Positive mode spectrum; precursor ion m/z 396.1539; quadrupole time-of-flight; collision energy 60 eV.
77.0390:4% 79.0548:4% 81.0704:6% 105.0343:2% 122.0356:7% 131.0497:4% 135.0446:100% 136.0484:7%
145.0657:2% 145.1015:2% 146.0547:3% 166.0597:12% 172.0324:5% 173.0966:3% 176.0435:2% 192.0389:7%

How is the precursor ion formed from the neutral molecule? [M+H]+. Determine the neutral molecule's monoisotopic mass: 395.1457. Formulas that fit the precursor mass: C11H22ClF4N7O2 (+1.7 ppm), C19H20F3N3O3 (+2.4 ppm), C12H25F4N5OS2 (+7.5 ppm); 128 CHNOPSFCl formulas within 10 ppm. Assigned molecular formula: C19H20F3N3O3. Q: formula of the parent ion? C19H21F3N3O3+. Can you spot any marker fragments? 77.0390 = phenyl. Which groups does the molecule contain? amide; benzene ring; pyrazole; trifluoromethyl. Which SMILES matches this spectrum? C(F)(F)(F)Cn1ccc(NC(=O)C2(c3ccc4c(c3)OCO4)CCCCC2)n1.
